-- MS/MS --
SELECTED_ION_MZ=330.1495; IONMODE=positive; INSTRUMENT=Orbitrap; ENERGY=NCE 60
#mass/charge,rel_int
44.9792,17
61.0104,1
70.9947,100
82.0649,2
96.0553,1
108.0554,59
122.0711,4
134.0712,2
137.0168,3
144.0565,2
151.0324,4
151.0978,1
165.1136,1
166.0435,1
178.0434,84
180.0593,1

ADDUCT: [M+H]+
FORMULA: C15H19N7S
SMILES: Cn1ccc(-c2nc(CN3CCC(c4ncn[nH]4)CC3)cs2)n1
